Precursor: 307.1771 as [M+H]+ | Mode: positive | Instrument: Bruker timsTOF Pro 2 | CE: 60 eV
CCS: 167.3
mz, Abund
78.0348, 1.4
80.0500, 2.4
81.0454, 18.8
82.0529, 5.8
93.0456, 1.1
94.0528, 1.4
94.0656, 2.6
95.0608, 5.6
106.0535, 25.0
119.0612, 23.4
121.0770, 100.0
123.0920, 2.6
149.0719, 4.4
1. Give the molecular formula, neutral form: C15H22N4O3
2. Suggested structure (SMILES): COCC(=O)N1CCN(C(=O)C2CCCc3nccn32)CC1
